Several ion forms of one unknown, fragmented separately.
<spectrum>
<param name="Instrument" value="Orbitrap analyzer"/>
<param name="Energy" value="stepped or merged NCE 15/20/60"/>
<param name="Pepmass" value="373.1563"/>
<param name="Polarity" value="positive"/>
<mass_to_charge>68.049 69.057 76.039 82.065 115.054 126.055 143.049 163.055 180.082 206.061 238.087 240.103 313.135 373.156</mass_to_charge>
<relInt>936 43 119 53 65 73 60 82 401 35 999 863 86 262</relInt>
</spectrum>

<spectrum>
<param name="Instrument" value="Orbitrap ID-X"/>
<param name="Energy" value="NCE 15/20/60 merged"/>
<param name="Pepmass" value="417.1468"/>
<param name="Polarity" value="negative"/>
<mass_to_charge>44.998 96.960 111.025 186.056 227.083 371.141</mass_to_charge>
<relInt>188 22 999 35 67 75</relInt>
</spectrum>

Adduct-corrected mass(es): 372.1490 from 373.1563 as [M+H]+; 372.1486 from 417.1468 as [M+HCOO]-.
Q: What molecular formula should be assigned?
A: C20H21FN2O4
Q: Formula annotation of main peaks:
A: from the [M+HCOO]- precursor, 371.141 C20H20FN2O4-; 227.083 C13H11N2O2-; 186.056 C11H8NO2-; 111.025 C6H4FO-; 44.998 CHO2-
Q: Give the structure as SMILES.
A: COC(=O)C1CC(Oc2ccccc2F)CN1C(=O)Nc1cccc(C)c1
